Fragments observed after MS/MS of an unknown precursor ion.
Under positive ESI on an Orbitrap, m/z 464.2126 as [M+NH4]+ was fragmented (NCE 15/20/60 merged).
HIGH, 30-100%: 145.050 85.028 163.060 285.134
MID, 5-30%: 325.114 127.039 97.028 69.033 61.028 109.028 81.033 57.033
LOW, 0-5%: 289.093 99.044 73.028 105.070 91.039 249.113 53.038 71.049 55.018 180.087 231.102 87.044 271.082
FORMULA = C20H30O11
SMILES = OCC1OC(OC2C(OCCc3ccccc3)OC(CO)C(O)C2O)C(O)C(O)C1O
NAME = Phenethyl sophoroside
